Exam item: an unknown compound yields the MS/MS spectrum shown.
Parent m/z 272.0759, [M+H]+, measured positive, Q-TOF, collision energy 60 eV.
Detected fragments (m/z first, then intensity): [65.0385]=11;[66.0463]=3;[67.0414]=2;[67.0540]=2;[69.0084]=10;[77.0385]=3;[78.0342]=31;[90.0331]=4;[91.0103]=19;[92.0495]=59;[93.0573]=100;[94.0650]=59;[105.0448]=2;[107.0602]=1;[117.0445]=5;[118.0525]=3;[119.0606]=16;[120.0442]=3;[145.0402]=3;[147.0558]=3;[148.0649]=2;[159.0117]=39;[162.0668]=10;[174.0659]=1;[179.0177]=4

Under [M+H]+, neutral M equals 272.0759 - 1.0073 = 271.0686 Da.
Considering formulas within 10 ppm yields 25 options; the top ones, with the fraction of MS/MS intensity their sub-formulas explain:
C12H12ClF2N3 -0.6 ppm, 95%
C10H8F3N5O +2.0 ppm, 100%
C10H11F2N5S -6.3 ppm, 95%
C6H15FN5O2PS +6.7 ppm, 98%
Most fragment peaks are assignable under C10H8F3N5O, so it is kept (+2.0 ppm, RDBE 8).
The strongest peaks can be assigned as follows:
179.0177 C4H2F3N4O+, loss of C6H7N
159.0117 C4HF2N4O+, loss of C6H8FN
119.0606 C7H7N2+, loss of C3H2F3N3O
117.0445 C7H5N2+, loss of C3H4F3N3O
94.0650 C6H8N+, loss of C4HF3N4O
92.0495 C6H6N+, loss of C4H3F3N4O
90.0331 C6H4N+, loss of C4H5F3N4O
78.0342 C5H4N+, loss of C5H5F3N4O
77.0385 C6H5+, loss of C4H4F3N5O
Output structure c1(C(F)(F)F)nnc(NC(=O)c2ccc(C)nc2)[nH]1, formula C10H8F3N5O.
